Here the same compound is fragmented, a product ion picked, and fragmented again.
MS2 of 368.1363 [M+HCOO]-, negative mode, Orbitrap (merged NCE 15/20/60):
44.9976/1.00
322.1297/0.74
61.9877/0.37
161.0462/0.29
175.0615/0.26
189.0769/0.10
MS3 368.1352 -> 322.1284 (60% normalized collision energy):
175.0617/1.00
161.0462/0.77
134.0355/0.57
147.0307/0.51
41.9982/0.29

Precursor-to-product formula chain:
C18H18N5O4- -(CH2O2)-> C17H16N5O2-
Give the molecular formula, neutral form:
C17H17N5O2
Inferred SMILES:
O=C(Cn1cnc2nc3n(c2c1=O)CCC3)NCc1ccccc1
Which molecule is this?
N-benzyl-2-(4-oxo-4,6,7,8-tetrahydro-3H-pyrrolo[2,1-f]purin-3-yl)acetamide
